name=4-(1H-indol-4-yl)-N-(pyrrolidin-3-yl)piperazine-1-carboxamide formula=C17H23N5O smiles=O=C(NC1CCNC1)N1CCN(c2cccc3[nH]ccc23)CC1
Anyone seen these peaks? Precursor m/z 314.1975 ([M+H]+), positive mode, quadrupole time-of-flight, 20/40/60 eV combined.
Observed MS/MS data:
intense [> 30 %]: 202.1349 [C12H16N3+]. moderate [5–30 %]: 113.0718 [C5H9N2O+], 130.0660 [C9H8N+], 157.0770 [C10H9N2+], 158.0842 [C10H10N2+], 159.0924 [C10H11N2+], 314.1980 [C17H24N5O+]. faint [≤ 5 %]: 85.0407 [C3H5N2O+], 117.0581 [C8H7N+], 156.0684 [C10H8N2+], 185.1096 [C12H13N2+].
